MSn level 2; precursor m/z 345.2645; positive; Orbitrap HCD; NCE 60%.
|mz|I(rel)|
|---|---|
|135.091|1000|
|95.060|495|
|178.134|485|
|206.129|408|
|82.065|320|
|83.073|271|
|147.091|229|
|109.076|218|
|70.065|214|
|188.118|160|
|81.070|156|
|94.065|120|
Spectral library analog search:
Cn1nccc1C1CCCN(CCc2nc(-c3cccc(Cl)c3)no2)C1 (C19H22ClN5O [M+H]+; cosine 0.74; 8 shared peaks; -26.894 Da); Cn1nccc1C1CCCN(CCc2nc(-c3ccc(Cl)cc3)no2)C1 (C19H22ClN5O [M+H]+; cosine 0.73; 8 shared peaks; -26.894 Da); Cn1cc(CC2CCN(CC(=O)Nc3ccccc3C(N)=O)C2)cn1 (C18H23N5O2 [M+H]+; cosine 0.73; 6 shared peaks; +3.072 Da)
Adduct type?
[M+H]+
Predicted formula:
C20H32N4O
Composition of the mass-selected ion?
C20H33N4O+
Structure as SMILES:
CN1CCC(C(=O)NCC2CCC3(CC2)CC3)C(c2ccnn2C)C1
